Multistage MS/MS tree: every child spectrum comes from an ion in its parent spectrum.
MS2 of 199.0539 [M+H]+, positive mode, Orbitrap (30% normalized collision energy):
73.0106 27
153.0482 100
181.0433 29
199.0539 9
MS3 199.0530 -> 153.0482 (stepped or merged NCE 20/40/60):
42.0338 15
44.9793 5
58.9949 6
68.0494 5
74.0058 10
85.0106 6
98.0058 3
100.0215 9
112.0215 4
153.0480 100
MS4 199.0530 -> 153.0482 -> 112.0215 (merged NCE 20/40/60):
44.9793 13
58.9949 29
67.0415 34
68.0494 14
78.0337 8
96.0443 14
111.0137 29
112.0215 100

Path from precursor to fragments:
C8H11N2O2S+ -(CH2O2)-> C7H9N2S+ -(C2H3N)-> C5H6NS+
State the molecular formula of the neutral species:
C8H10N2O2S
Structural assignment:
Cc1nsc(NC2CC2)c1C(=O)O
What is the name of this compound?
5-(cyclopropylamino)-3-methyl-1,2-thiazole-4-carboxylic acid
